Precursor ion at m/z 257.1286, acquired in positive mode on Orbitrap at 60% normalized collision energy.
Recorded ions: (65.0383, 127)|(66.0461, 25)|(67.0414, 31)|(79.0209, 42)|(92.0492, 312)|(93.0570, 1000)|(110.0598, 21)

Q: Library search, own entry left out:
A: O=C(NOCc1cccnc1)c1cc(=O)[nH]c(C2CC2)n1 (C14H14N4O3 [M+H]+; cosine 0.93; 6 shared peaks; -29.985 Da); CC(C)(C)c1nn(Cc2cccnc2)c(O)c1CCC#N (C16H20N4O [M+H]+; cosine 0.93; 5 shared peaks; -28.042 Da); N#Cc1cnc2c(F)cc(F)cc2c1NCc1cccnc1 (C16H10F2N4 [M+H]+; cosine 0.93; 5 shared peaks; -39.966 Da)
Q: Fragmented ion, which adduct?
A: [M+H]+
Q: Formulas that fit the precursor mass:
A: C6H18FN6O2P (+0.1 ppm), C7H18ClFN6O (-0.6 ppm), C15H16N2O2 (+0.6 ppm), C9H22Cl2N4 (-3.2 ppm), C12H17FN2O3 (-3.9 ppm); 10 CHNOPSFCl formulas within 5 ppm
Q: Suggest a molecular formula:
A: C15H16N2O2
Q: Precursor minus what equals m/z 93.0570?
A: C9H10NO2
Q: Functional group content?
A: amide; benzene ring; pyridine
Q: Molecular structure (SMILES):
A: CCC(=O)Nc1cccc(OCc2cccnc2)c1
